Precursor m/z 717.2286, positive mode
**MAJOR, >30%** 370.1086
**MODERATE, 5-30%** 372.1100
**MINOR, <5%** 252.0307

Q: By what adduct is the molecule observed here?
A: [2M+Na]+
Q: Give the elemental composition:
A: C18H21NO4S
Q: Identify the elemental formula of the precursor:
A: C36H42N2NaO8S2+
Q: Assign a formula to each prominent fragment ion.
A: 370.1086 C18H21NNaO4S+
Q: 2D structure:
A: Cc1ccccc1C(C)NS(=O)(=O)c1ccc2c(c1)OCCCO2
Q: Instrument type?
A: Bruker timsTOF Pro 2
Q: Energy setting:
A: 20/40/60 eV combined
Q: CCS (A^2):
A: 264.3
